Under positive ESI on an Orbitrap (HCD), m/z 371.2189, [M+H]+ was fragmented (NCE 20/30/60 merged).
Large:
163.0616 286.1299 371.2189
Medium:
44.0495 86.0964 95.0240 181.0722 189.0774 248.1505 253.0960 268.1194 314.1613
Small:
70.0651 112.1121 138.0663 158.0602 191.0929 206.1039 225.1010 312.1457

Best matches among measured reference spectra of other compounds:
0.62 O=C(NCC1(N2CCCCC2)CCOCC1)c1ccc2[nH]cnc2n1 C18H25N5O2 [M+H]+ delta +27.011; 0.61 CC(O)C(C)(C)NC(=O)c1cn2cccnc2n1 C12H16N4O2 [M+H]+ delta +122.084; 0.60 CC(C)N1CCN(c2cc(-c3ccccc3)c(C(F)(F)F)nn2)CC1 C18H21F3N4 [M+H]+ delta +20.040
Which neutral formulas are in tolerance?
C15H31FN2O7 (+0.3 ppm), C19H26N6O2 (-0.3 ppm), C10H28FN10O2P (-0.6 ppm), C16H30ClF3N4 (+1.4 ppm); 24 CHNOPSFCl formulas within 5 ppm
What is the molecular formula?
C19H26N6O2
Q: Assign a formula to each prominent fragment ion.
314.1613 C16H20N5O2+, 286.1299 C14H16N5O2+, 268.1194 C14H14N5O+, 248.1505 C12H18N5O+, 189.0774 C9H9N4O+, 163.0616 C7H7N4O+, 86.0964 C5H12N+, 44.0495 C2H6N+
Report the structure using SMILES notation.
COc1ccc(NC(=O)c2cnc(N3CCN(C(C)C)CC3)nc2N)cc1
